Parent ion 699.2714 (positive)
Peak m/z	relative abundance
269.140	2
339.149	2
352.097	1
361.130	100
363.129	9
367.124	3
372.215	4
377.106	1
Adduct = [2M+Na]+
Neutral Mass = 338.1413
Formula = C15H22N4O3S
Precursor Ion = C30H44N8NaO6S2+
Smiles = C1Cc2[nH]nc(C(=O)N3CCCC(N4CCCS4(=O)=O)C3)c2C1
Instrument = Bruker timsTOF Pro 2
Collision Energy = 20/40/60 eV combined
Ccs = 253.0
